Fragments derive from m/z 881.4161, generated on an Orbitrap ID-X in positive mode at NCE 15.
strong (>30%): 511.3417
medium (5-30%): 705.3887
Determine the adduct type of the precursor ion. [M+H]+
Which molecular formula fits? C44H64O18
Annotate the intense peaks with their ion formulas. 511.3417 C32H47O5+
Metabolite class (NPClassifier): Terpenoids; Triterpenoids; Oleanane triterpenoids
In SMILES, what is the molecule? CC(=O)OC1CC(C)(C(=O)O)CC2C3=CC(=O)C4C5(C)CCC(OC6OC(C(=O)O)C(O)C(O)C6OC6OC(C(=O)O)C(O)C(O)C6O)C(C)(C)C5CCC4(C)C3(C)CCC12C
Common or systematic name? 22-Acetoxyglycyrrhizin
